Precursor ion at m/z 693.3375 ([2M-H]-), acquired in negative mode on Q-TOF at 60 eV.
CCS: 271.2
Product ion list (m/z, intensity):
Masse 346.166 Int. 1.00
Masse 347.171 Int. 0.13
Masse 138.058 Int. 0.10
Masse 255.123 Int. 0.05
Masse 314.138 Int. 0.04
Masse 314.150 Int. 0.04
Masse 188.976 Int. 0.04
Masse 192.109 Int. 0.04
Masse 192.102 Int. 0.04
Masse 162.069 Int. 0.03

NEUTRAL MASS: 347.1733
FORMULA: C19H25NO5
PRECURSOR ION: C38H49N2O10-
RDBE: 8
GROUPS: carboxylic acid, amide, methoxy, benzene ring, pyrrolidine
SMILES: COc1ccc(C2CCCN2C(=O)C2CCC(C(=O)O)C2)c(OC)c1
NAME: rac-(1R,3S)-3-[2-(2,4-dimethoxyphenyl)pyrrolidine-1-carbonyl]cyclopentane-1-carboxylic acid
